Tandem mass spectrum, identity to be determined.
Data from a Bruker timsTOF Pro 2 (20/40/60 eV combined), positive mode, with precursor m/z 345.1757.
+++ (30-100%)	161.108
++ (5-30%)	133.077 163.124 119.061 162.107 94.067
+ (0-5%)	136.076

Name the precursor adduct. [M+H]+. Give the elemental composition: C18H24N4OS. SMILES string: Cc1csc(C2COCCN2Cc2ccc(N3CCCC3)nc2)n1. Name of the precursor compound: 3-(4-methyl-1,3-thiazol-2-yl)-4-{[6-(pyrrolidin-1-yl)pyridin-3-yl]methyl}morpholine.
